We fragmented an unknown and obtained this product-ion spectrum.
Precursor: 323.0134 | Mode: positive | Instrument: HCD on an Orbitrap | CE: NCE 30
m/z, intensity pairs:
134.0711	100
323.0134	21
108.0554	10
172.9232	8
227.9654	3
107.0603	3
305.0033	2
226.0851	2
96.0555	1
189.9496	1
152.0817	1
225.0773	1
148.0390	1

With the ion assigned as [M+H]+, the free molecule has mass 323.0134 - 1.0073 = 322.0061.
Allowing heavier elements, C12H11BrN4O2 fits at -1.3 ppm (RDBE 9).
Diagnostic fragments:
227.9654 C8H7BrNO2+, loss of C4H5N3
172.9232 C5H2BrO2+, loss of C7H10N4
134.0711 C7H8N3+, loss of C5H4BrNO2
108.0554 C5H6N3+, loss of C7H6BrNO2
Candidate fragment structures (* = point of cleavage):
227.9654 *CC(C*)NC(=O)c1ccc(Br)o1
172.9232 *C(=O)c1ccc(Br)o1
134.0711 *C1CN(c2cnccn2)C1
All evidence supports C12H11BrN4O2 with the connectivity C1(NC(=O)c2ccc(Br)o2)CN(c2cnccn2)C1.
